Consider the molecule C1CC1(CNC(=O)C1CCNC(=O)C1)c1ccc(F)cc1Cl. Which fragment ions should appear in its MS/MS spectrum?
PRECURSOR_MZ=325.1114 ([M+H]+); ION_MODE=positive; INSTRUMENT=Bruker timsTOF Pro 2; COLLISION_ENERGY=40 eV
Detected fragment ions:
mz,intensity,formula
70.0651,38,C4H8N+
98.0601,307,C5H8NO+
120.0373,40,C8H5F+
126.0550,379,C6H8NO2+
133.0454,71,C9H6F+
143.0062,383,C7H5ClF+
143.0820,56,C6H11N2O2+
146.0527,50,C10H7F+
147.0608,398,C10H8F+
148.0686,999,C10H9F+
155.0063,208,C8H5ClF+
183.0383,203,C10H9ClF+
200.0643,109,C10H12ClFN+
CCS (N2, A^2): 171.9
